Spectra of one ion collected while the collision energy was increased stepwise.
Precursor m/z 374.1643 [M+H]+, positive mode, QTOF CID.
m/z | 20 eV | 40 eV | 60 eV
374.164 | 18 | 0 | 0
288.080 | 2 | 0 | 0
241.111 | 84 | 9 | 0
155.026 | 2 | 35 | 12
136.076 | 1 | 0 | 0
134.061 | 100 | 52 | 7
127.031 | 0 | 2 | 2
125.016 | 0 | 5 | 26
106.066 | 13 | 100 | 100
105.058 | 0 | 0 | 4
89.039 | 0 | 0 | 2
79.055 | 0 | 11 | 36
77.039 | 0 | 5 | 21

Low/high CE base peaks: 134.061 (C8H8NO+) / 106.066 (C7H8N+).
Annotate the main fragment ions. 241.111 C12H18ClN2O+; 155.026 C8H8ClO+; 134.061 C8H8NO+; 125.016 C7H6Cl+; 106.066 C7H8N+; 79.055 C6H7+; 77.039 C6H5+. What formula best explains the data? C20H24ClN3O2. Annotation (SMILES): C1CN(Cc2cc(Cl)ccc2OC)CCN1C(=O)c1cc[nH]c1C1CC1. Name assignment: 1-[(5-chloro-2-methoxyphenyl)methyl]-4-(2-cyclopropyl-1H-pyrrole-3-carbonyl)piperazine.
